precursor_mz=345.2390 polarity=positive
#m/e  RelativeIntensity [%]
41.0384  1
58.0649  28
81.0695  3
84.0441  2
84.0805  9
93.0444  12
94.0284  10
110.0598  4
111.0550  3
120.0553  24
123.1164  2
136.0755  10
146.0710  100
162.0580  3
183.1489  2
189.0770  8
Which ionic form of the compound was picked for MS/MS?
[M+H]+
What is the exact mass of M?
344.2325
What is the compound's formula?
C18H28N6O
Neutral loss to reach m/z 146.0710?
C10H21N3O
Rings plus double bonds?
8
Instrument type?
Orbitrap ID-X
CE:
NCE 60%
